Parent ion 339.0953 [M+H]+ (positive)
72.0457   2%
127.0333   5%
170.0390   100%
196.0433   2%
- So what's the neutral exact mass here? 338.0871
- Which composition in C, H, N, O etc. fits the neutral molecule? C14H18N4O2S2
- Structure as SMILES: CCCc1nnc(NC(=O)N2CCOC(c3ccsc3)C2)s1
- Instrument: Bruker timsTOF Pro 2
- Which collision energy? 40 eV
- CCS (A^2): 183.8
